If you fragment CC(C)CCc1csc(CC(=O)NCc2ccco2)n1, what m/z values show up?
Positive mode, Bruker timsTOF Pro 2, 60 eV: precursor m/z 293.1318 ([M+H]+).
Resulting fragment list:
	(81.034, 100)
	(99.014, 7)
	(112.022, 5)
	(70.995, 2)
